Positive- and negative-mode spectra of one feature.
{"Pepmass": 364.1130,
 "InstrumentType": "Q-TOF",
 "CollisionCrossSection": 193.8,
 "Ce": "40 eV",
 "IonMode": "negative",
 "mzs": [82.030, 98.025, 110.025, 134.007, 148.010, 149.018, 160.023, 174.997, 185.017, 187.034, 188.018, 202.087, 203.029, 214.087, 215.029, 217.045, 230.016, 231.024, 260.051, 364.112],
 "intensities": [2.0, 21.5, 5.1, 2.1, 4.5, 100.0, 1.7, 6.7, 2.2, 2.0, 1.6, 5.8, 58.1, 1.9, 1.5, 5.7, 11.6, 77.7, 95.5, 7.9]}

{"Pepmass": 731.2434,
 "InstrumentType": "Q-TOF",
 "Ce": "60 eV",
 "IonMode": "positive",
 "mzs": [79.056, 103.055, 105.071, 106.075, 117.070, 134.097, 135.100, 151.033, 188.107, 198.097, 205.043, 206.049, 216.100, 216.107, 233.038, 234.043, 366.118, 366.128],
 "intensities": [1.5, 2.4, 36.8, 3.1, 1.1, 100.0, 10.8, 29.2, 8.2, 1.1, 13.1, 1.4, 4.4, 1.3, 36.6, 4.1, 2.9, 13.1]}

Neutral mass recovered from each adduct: 365.1203 from 364.1130 as [M-H]-, 365.1181 from 731.2434 as [2M+H]+.
Formula: C20H19N3O2S
Fragments: from the [M-H]- precursor, 230.016 C11H6N2O2S-, 203.029 C10H7N2OS-, 174.997 C8H3N2OS-, 149.018 C7H5N2S-, 98.025 C4H4NO2-
Name: N-(1,3-benzothiazol-5-yl)-5-oxo-1-(2-phenylethyl)pyrrolidine-3-carboxamide
Smiles: O=C(Nc1ccc2scnc2c1)C1CC(=O)N(CCc2ccccc2)C1
